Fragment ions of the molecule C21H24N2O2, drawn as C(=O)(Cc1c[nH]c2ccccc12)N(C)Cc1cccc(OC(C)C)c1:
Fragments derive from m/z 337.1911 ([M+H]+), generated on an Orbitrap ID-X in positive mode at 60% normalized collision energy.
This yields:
79.054 / 9 C6H7+, 95.049 / 8 C6H7O+, 107.049 / 100 C7H7O+, 130.065 / 13 C9H8N+, 149.096 / 5 C10H13O+, 236.107 / 4
